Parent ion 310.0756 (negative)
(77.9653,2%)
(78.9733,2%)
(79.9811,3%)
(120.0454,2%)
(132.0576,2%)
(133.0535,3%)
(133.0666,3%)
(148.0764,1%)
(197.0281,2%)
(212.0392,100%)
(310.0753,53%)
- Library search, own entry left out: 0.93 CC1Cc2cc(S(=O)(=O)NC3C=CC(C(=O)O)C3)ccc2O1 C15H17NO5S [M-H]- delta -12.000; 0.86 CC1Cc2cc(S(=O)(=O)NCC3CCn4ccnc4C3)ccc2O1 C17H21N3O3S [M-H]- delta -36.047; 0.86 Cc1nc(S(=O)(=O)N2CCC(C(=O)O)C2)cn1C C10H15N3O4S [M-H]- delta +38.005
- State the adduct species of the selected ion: [M-H]-
- Determine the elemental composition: C14H17NO5S
- Precursor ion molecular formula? C14H16NO5S-
- Formula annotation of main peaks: 212.0392 C9H10NO3S-, 133.0666 C9H9O-
- Which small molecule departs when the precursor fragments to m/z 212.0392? C5H6O2
- Elucidated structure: c1cc2c(cc1S(=O)(=O)NC1CC(C(=O)O)C1)CC(C)O2
- Instrument: Bruker timsTOF Pro 2
- Energy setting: 20/40/60 eV combined
- Collision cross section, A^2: 169.0
